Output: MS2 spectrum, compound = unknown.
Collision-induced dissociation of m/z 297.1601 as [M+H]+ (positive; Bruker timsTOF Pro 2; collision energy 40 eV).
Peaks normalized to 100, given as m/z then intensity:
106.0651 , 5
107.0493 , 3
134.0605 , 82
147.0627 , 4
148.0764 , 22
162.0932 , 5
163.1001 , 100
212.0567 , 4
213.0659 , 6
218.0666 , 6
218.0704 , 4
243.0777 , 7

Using [M+H]+, the arithmetic 297.1601 - 1.0073 gives 296.1528 Da for M.
Within 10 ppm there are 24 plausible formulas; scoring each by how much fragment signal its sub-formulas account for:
C18H20N2O2 +1.2 ppm, 92%
C12H26Cl2N4 -2.1 ppm, 90%
C13H21ClN6 +4.1 ppm, 92%
C11H17FN8O +6.4 ppm, 90%
C11H25FN4S2 +8.0 ppm, 91%
In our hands C18H20N2O2 and C13H21ClN6 covered the product ions equally; we went with C18H20N2O2 (+1.2 ppm, RDBE 10).
So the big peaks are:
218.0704 C16H10O+, loss of C2H11N2O
163.1001 C10H13NO+, loss of C8H8NO
162.0932 C10H12NO+, loss of C8H9NO
148.0764 C9H10NO+, loss of C9H11NO
134.0605 C8H8NO+, loss of C10H13NO
107.0493 C7H7O+, loss of C11H14N2O
106.0651 C7H8N+, loss of C11H13NO2
Final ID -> Cc1ccc2c(c1)OC(C)CN2Cc1ccc(C(N)=O)cc1 | C18H20N2O2
WARNING: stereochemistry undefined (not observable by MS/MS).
